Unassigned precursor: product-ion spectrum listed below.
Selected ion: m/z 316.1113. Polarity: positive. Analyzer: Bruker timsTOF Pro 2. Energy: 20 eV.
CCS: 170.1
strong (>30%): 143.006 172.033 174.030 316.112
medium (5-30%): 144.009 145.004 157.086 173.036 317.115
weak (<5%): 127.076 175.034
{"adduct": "[M+H]+", "formula": "C15H19ClFNO3", "groups": "carboxylic acid; secondary amine; benzene ring; aryl fluoride; aryl chloride", "smiles": "O=C(O)C(CNCc1ccc(Cl)cc1F)C1CCOCC1"}
